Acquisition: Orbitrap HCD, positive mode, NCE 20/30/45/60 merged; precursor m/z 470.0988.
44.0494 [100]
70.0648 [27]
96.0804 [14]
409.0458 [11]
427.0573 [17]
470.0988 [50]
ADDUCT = [M+H]+
FORMULA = C22H19ClF3NO5
FRAGMENTS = 427.0573 C20H15ClF3O5+, 70.0648 C4H8N+, 44.0494 C2H6N+
RDBE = 12
CLASS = Phenylpropanoids and polyketides > Flavonoids > Flavones
SMILES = CN1CCC(c2c(O)cc(O)c3c(=O)cc(-c4ccc(C(F)(F)F)cc4Cl)oc23)C1CO
NAME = Voruciclib
